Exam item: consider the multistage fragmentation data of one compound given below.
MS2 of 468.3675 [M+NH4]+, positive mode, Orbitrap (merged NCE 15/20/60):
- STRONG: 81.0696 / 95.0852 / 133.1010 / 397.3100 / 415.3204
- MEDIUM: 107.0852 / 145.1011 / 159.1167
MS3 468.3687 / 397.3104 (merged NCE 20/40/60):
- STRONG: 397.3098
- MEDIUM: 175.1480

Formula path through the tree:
C27H50NO5+, minus H9NO3 gives C27H41O2+
Molecular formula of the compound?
C27H46O5
What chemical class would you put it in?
Lipids and lipid-like molecules > Steroids and steroid derivatives > Bile acids, alcohols and derivatives
Enter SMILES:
CCC1C(O)C2C(CC(O)C3(C)C(C(C)CC(C)C(=O)O)CCC23)C2(C)CCC(O)CC12
